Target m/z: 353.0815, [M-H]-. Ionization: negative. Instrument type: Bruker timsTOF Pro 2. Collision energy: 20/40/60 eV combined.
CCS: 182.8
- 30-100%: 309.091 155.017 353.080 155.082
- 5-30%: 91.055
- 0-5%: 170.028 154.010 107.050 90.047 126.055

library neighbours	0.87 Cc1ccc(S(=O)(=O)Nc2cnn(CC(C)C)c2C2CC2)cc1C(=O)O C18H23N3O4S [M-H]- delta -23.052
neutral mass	354.0886
formula	C15H18N2O6S
fragments	309.091 C14H17N2O4S-, 170.028 C7H8NO2S-, 155.082 C7H11N2O2-, 155.017 C7H7O2S-, 91.055 C7H7-
smiles	Cc1cc(S(=O)(=O)N2CCC3OCC(=O)NC3C2)ccc1C(=O)O
name	rac-4-{[(4aR,8aR)-3-oxo-octahydro-2H-pyrido[4,3-b][1,4]oxazin-6-yl]sulfonyl}-2-methylbenzoic acid
